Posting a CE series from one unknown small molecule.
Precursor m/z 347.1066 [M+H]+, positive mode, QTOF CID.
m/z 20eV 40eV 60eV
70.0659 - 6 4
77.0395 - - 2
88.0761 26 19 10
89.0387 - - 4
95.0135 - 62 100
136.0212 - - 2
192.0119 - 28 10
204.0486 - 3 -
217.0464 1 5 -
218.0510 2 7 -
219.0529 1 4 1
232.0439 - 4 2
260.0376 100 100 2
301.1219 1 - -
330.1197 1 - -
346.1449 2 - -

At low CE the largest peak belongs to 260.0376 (C13H10NO3S+); by high CE, 95.0135 (C5H3O2+) is largest.
fragments: 260.0376 C13H10NO3S+, 192.0119 C9H6NO2S+, 95.0135 C5H3O2+, 88.0761 C4H10NO+
formula: C17H18N2O4S
smiles: O=C(Nc1sc2c(c1C(=O)N1CCC(O)C1)CCC2)c1ccco1
